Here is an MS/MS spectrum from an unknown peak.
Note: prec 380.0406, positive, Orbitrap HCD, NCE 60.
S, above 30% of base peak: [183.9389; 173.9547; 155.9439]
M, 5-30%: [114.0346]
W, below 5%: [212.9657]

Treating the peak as [M+H]+ leaves a neutral of 380.0406 - 1.0073 = 379.0333 Da.
Allowing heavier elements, C16H15BrFN3O2 fits at +0.4 ppm (RDBE 10).
Formulas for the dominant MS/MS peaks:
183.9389 C6H3BrNO+, loss of C10H13FN2O
155.9439 C5H3BrN+, loss of C11H13FN2O2
114.0346 C5H5FNO+, loss of C11H11BrN2O
Structure: c1(C(=O)N2CCC(COc3ccc(F)cn3)C2)cncc(Br)c1 (C16H15BrFN3O2).
